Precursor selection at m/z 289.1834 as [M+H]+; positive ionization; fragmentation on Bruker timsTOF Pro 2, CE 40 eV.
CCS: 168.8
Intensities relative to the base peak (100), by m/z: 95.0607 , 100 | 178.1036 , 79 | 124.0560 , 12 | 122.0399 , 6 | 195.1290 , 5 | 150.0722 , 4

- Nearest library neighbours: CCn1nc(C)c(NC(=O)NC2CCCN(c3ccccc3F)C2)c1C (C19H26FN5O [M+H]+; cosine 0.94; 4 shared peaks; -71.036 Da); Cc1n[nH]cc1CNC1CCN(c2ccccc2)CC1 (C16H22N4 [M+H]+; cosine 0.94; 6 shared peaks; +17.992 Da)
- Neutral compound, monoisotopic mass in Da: 288.1750
- Candidate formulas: C16H21FN4 (+3.8 ppm), C13H25FN4S (-7.9 ppm), C15H25FO4 (+8.5 ppm); 7 CHNOPSFCl formulas within 10 ppm
- Which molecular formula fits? C16H21FN4
- Peak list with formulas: 195.1290 C11H16FN2+, 178.1036 C11H13FN+, 124.0560 C7H7FN+, 122.0399 C7H5FN+, 95.0607 C5H7N2+
- Mass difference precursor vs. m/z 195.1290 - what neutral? C5H6N2
- Which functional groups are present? secondary amine; aniline nitrogen; benzene ring; piperidine; pyrazole; aryl fluoride
- Top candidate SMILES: Cc1n[nH]cc1CNC1CCN(c2ccc(F)cc2)CC1
